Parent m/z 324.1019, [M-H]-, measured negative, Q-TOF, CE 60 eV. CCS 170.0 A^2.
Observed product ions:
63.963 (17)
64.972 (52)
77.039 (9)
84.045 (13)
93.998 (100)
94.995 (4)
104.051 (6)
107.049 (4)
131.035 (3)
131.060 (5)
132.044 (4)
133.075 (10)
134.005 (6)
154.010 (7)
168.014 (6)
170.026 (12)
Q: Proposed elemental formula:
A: C14H19N3O4S
Q: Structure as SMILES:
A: CNS(=O)(=O)c1cccc(CNC(=O)CN2CCCC2=O)c1
